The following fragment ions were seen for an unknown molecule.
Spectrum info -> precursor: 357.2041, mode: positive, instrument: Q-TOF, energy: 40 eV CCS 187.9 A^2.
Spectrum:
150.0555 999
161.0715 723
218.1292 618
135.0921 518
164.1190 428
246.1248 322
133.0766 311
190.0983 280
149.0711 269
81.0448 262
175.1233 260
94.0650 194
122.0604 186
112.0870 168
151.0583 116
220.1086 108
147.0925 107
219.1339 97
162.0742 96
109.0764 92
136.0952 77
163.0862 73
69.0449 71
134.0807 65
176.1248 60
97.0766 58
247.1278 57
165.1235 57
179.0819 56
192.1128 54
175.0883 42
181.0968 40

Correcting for [M+H]+, the parent compound comes out at 357.2041 - 1.0073 = 356.1968 Da.
Neutral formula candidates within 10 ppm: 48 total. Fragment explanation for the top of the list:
C15H25FN6O3 -1.1 ppm, 94%
C18H24N6O2 +2.1 ppm, 94%
C13H25ClN10 +4.5 ppm, 92%
Equal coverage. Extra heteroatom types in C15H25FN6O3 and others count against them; C18H24N6O2 stands (+2.1 ppm, RDBE 10).
Working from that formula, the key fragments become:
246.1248 C13H16N3O2+, loss of C5H9N3
218.1292 C12H16N3O+, loss of C6H9N3O
190.0983 C10H12N3O+, loss of C8H13N3O
164.1190 C9H14N3+, loss of C9H11N3O2
161.0715 C9H9N2O+, loss of C9H16N4O
150.0555 C8H8NO2+, loss of C10H17N5
149.0711 C8H9N2O+, loss of C10H16N4O
135.0921 C8H11N2+, loss of C10H14N4O2
133.0766 C8H9N2+, loss of C10H16N4O2
Each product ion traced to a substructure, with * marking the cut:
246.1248 *C(=O)C1CC(=O)N(C2CC2)C1c1cnn(C)c1C
218.1292 *C1CC(=O)N(C2CC2)C1c1cnn(C)c1C
190.0983 *C(=O)N(C1CC1)C(*)c1cnn(C)c1C
164.1190 *C(c1cnn(C)c1C)N(*)C1CC1
These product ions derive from Cc1c(C2C(C(=O)N(C)Cc3ncc[nH]3)CC(=O)N2C2CC2)cnn1C, molecular formula C18H24N6O2.
